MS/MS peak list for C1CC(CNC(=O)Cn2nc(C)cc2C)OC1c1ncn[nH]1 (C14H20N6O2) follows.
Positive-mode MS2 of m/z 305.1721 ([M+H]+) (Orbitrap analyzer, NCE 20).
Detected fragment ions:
ion 109.0760: 0.10 (C6H9N2+) | ion 134.0713: 0.04 (C7H8N3+) | ion 137.0710: 0.24 (C7H9N2O+) | ion 151.0978: 0.03 (C7H11N4+) | ion 152.0818: 0.06 (C7H10N3O+) | ion 154.0976: 0.03 (C7H12N3O+) | ion 169.1084: 0.93 (C7H13N4O+) | ion 287.1620: 0.05 (C14H19N6O+) | ion 305.1723: 1.00 (C14H21N6O2+)
